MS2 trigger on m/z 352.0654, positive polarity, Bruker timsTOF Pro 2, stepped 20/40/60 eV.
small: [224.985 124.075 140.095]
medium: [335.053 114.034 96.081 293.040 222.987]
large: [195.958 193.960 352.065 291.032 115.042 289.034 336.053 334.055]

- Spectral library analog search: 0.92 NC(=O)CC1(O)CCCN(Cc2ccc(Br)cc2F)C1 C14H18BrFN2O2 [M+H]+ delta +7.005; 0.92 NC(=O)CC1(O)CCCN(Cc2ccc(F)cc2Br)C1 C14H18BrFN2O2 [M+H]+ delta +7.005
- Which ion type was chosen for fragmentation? [M+H]+
- Monoisotopic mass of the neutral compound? 351.0582
- Which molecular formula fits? C15H18BrN3O2
- Fragment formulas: 334.055 C15H17BrN3O+, 289.034 C14H14BrN2+, 193.960 C8H5BrN+, 115.042 C8H5N+, 114.034 C8H4N+
- Groups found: amide, alcohol, tertiary amine, nitrile, benzene ring, piperidine, aryl bromide
- Assigned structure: N#Cc1ccc(CN2CCCC(O)(CC(N)=O)C2)c(Br)c1
